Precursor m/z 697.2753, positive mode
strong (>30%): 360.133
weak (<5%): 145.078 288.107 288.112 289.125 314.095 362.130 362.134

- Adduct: [2M+Na]+
- Mass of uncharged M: 337.1426
- Anyone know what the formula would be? C19H19N3O3
- MS2 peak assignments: 360.133 C19H19N3NaO3+, 288.112 C16H15N3NaO+
- Number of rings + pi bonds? 12
- Any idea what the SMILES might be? CCOC(=O)c1ncccc1NC(=O)Cc1c[nH]c2c(C)cccc12
- MS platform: Bruker timsTOF Pro 2
- CE: 60 eV
- Collision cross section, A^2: 265.6
